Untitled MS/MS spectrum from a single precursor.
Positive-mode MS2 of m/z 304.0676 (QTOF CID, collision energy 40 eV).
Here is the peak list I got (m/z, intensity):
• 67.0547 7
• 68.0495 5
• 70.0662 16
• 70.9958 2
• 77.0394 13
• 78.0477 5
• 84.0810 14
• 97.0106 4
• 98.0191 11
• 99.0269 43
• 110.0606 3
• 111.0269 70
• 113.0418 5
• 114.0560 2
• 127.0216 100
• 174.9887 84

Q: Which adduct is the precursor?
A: [M+H]+
Q: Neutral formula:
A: C12H17NO4S2
Q: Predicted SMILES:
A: Cc1cc(C)c(S(=O)(=O)N(CCC(=O)O)C2CC2)s1
